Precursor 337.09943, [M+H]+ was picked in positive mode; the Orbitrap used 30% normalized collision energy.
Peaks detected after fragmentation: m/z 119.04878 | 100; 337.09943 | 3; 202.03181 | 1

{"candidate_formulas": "C13H19Cl2FN4O (+0.5 ppm), C8H18F2N4O6S (+1.9 ppm), C19H16N2O2S (-3.3 ppm), C10H18FN6O2PS (-3.6 ppm), C12H23Cl2FO5 (+4.5 ppm); 50 CHNOPSFCl formulas within 5 ppm", "formula": "C19H16N2O2S", "precursor_ion": "C19H17N2O2S+", "smiles": "Cc1cccc(C(=O)N2N=C(c3ccco3)CC2c2cccs2)c1"}
